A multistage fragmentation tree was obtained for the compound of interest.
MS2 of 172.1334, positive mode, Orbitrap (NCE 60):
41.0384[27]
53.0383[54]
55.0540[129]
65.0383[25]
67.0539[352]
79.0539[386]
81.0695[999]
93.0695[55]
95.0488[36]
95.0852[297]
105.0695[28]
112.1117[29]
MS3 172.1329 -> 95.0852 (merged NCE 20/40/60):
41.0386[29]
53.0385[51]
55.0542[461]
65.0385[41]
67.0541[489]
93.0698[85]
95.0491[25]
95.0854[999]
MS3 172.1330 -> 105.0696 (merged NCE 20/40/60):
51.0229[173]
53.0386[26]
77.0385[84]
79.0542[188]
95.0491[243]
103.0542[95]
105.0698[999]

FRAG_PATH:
C9H18NO2+ -(C2H7NO2)-> C7H11+
C9H18NO2+ -(CH9NO2)-> C8H9+
What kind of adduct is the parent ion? [M+H]+. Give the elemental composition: C9H17NO2. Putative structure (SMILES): CNC1(CC(=O)O)CCCCC1.
